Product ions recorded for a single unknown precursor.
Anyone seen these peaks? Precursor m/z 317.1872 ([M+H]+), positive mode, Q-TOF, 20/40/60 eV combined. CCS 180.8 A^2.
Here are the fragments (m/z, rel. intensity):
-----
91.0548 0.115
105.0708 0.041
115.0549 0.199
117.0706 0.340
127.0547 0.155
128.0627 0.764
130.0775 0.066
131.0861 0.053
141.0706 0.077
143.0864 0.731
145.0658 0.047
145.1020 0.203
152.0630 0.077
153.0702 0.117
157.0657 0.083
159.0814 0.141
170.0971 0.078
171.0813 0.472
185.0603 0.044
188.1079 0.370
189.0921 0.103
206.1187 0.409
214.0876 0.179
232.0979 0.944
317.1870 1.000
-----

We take [M+H]+, so the intact neutral weighs 317.1872 - 1.0073 = 316.1799 Da.
Of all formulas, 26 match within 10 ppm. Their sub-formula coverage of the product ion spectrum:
C9H26FN6O3P +3.5 ppm, 66%
C18H24N2O3 +3.9 ppm, 97%
C23H24O -8.8 ppm, 60%
Record: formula C18H24N2O3; mass accuracy +3.9 ppm; RDBE 8; chosen by fragment support.
How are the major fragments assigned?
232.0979 C13H14NO3+, loss of C5H11N
206.1187 C12H16NO2+, loss of C6H9NO
171.0813 C12H11O+, loss of C6H14N2O2
143.0864 C11H11+, loss of C7H14N2O3
128.0627 C10H8+, loss of C8H17N2O3
Fragment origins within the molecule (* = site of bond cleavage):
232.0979 *C(=O)N1CCC(c2ccccc2C(=O)O)CC1
206.1187 *N1CCC(c2ccccc2C(=O)O)CC1
The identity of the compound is CC1CC1CNC(=O)N1CCC(c2ccccc2C(=O)O)CC1, formula C18H24N2O3.
The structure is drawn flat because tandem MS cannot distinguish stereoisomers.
